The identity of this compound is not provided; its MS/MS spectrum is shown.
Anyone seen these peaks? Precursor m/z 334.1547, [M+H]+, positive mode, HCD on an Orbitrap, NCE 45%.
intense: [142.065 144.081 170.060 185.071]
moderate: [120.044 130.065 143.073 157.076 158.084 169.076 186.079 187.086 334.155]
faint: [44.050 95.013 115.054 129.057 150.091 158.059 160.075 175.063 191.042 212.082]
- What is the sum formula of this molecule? C20H19N3O2
- Candidate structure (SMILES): CCOc1ccccc1C=NNC(=O)c1cc2ccccc2nc1C
